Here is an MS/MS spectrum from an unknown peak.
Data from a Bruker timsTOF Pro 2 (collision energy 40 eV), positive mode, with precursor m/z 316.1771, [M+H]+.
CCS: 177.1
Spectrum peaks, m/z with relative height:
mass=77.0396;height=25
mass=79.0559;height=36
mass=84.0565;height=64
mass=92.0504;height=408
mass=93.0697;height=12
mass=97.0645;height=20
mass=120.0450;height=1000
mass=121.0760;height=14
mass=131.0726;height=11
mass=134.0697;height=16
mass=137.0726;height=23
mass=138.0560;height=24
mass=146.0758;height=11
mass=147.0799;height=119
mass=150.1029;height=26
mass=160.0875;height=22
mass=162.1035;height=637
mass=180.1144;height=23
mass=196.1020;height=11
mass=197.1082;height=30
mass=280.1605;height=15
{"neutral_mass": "315.1695", "precursor_ion": "C16H22N5O2+", "fragments": "162.1035 C9H12N3+; 120.0450 C7H6NO+; 92.0504 C6H6N+; 84.0565 C3H6N3+; 79.0559 C6H7+", "formula": "C16H21N5O2", "rdbe": "9", "groups": "amide; alcohol; pyridine", "smiles": "Cc1ccc(C(=O)NCC2CC(c3nncn3C)CC2O)cn1", "name": "N-{[(1R,2R,4S)-2-hydroxy-4-(4-methyl-4H-1,2,4-triazol-3-yl)cyclopentyl]methyl}-6-methylpyridine-3-carboxamide"}
